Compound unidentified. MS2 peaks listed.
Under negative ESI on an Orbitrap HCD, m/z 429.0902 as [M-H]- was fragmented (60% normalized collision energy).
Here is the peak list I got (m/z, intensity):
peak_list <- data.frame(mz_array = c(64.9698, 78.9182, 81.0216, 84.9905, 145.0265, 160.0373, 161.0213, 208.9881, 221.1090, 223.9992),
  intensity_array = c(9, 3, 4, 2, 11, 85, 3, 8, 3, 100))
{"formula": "C19H18F4N2O3S", "smiles": "O=C1CC(CNS(=O)(=O)c2cccc(C(F)(F)F)c2)CN1Cc1ccc(F)cc1"}
